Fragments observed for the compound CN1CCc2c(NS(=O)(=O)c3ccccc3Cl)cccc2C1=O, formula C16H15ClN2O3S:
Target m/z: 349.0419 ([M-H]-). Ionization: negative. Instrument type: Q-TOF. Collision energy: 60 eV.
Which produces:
	98.931 = 0.05
	111.000 = 0.03
	116.050 = 0.05
	158.048 = 0.72
	173.072 = 1.00
	219.055 = 0.11
	233.070 = 0.04
Collision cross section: 176.8
